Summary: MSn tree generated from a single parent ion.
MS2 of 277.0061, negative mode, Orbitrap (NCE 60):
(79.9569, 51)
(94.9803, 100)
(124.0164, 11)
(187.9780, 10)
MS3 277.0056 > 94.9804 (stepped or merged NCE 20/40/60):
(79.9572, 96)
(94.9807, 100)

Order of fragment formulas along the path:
C6H13O8S2- -(C5H10O5S)-> CH3O3S-
1. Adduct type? [M-H]-
2. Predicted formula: C6H14O8S2
3. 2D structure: CS(=O)(=O)OCC(O)C(O)COS(C)(=O)=O
4. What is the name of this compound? Treosulfan
